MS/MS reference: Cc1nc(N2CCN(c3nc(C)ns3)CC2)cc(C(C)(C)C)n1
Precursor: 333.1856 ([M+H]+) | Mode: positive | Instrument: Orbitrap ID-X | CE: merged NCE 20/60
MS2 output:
Product m/z	Int. %
333.185	100.0
317.154	5.8
260.187	32.8
245.163	3.4
218.165	4.5
192.149	33.3
177.126	19.9
176.118	6.5
168.059	22.7
162.102	3.5
127.032	20.5
100.021	5.2
